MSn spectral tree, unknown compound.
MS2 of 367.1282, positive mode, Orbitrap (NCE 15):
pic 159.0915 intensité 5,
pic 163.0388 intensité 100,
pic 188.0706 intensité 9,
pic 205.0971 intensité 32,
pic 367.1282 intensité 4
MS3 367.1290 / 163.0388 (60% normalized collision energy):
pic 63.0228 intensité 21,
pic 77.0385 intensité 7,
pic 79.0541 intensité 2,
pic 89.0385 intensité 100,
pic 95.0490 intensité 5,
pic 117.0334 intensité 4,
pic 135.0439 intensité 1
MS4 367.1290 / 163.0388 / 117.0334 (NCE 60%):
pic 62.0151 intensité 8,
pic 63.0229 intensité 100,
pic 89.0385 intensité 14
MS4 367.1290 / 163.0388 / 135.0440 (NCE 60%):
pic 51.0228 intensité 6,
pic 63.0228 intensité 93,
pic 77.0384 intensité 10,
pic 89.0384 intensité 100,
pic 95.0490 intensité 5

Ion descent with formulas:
C20H19N2O5+, minus C11H12N2O2 gives C9H7O3+, minus CH2O2 gives C8H5O+
C20H19N2O5+, minus C11H12N2O2 gives C9H7O3+, minus CO gives C8H7O2+
ADDUCT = [M+H]+
FORMULA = C20H18N2O5
SMILES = O=C(C=Cc1ccc(O)c(O)c1)NC(Cc1c[nH]c2ccccc12)C(=O)O
NAME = N-Caffeoyltryptophan
